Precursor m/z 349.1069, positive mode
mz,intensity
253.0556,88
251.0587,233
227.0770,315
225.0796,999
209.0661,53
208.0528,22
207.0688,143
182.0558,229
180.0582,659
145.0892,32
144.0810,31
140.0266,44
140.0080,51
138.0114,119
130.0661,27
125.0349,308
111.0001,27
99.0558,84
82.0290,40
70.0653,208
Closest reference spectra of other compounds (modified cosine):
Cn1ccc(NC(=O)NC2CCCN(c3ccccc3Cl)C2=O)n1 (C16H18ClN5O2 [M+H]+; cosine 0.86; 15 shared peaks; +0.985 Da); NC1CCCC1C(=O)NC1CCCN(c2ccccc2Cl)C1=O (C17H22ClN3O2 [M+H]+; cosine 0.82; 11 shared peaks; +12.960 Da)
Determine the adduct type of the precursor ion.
[M+H]+
Formula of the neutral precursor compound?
C16H17ClN4O3
Peak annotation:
251.0587 C12H12ClN2O2+; 225.0796 C11H14ClN2O+; 180.0582 C10H11ClN+; 125.0349 C5H5N2O2+; 70.0653 C4H8N+
SMILES:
Cc1cc(NC(=O)NC2CCCN(c3ccccc3Cl)C2=O)on1
MS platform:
Bruker timsTOF Pro 2
Energy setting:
20/40/60 eV combined
Collision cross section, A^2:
179.4
